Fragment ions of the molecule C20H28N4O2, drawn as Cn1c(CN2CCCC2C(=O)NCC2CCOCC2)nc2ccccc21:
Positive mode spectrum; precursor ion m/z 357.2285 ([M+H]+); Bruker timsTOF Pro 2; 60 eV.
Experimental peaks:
- S, over 30%: 145.0766 [C9H9N2+]
- M, 5 to 30%: 70.0652 [C4H8N+] / 84.0809 [C5H10N+] / 97.0653 [C6H9O+] / 128.0498 [C9H6N+] / 128.1074 [C7H14NO+]
- W, up to 5%: 77.0389 [C6H5+] / 82.0651 [C5H8N+] / 92.0500 [C6H6N+] / 103.0420 [C7H5N+] / 118.0651 [C8H8N+] / 133.0764 [C8H9N2+]
